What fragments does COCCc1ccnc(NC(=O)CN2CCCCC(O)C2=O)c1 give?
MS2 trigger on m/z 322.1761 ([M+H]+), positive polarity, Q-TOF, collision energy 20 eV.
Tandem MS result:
strong (>30%): 142.087 [C7H12NO2+] 153.102 [C8H13N2O+] 170.082 [C8H12NO3+] 304.166 [C16H22N3O3+] 322.176 [C16H24N3O4+]
medium (5-30%): 114.092 [C6H12NO+]
